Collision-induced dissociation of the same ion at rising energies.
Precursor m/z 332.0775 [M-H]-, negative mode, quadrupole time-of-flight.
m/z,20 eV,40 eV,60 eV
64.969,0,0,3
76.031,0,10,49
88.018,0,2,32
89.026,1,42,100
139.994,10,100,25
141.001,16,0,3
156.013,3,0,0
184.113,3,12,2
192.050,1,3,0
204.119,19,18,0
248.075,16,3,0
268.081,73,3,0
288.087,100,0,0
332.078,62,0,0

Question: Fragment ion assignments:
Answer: 288.087 C13H16F2NO2S-, 268.081 C13H15FNO2S-, 248.075 C13H14NO2S-, 141.001 C6H5O2S-, 139.994 C6H4O2S-, 76.031 C6H4-
Question: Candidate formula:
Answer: C14H17F2NO4S
Question: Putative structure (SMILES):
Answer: O=C(O)c1ccc(S(=O)(=O)NCC2CCCC(F)C2)c(F)c1
